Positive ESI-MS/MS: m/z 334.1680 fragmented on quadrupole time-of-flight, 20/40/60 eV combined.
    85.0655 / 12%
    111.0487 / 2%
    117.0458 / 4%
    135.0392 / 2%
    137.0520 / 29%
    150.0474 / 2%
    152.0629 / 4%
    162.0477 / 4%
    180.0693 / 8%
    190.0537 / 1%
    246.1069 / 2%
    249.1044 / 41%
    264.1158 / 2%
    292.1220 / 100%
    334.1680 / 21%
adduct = [M+H]+
formula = C16H20FN5O2
precursor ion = C16H21FN5O2+
fragments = 292.1220 C13H15FN5O2+, 180.0693 C7H7FN5+, 85.0655 C5H9O+
neutral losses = C3H6 (propene) to 292.1220
groups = amide, benzene ring, aryl fluoride
name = N-{3-fluoro-4-[1-(propan-2-yl)-1H-1,2,3,4-tetrazol-5-yl]phenyl}-5-methyloxolane-2-carboxamide
smiles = CC1CCC(C(=O)Nc2ccc(-c3nnnn3C(C)C)c(F)c2)O1
